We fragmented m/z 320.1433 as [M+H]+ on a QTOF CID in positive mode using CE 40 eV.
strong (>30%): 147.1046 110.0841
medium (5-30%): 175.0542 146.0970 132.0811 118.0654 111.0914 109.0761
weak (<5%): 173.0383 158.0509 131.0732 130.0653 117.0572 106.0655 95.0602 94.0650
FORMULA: C16H21N3O2S
GROUPS: aniline nitrogen; sulfonamide; benzene ring; pyrazole
SMILES: Cc1nn(C)c(C)c1S(=O)(=O)N1CC(C)Cc2ccccc21
